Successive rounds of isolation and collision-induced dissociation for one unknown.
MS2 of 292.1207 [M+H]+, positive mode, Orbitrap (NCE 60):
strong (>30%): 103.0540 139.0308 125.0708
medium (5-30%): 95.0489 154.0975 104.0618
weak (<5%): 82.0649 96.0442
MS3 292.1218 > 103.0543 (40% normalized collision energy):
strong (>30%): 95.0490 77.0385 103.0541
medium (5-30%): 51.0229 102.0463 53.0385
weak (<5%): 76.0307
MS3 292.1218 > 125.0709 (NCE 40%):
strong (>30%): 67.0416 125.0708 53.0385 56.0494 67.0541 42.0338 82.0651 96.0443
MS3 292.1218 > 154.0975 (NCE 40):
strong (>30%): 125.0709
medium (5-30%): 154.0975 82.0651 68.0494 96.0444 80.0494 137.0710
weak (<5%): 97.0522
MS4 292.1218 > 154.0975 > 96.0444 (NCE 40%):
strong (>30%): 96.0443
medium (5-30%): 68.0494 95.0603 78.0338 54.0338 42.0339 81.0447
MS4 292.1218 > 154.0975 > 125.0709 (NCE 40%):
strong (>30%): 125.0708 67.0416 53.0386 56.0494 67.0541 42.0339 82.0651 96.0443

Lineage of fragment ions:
C15H19ClN3O+ -(C7H12ClN3O)-> C8H7+
C15H19ClN3O+ -(C9H10ClN)-> C6H9N2O+
C15H19ClN3O+ -(C8H7Cl)-> C7H12N3O+ -(C2H6N2)-> C5H6NO+
C15H19ClN3O+ -(C8H7Cl)-> C7H12N3O+ -(CH3N)-> C6H9N2O+
Question: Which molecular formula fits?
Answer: C15H18ClN3O
Question: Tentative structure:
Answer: CC(c1ccc(Cl)cc1)N1CCc2c(n(C)[nH]c2=O)C1
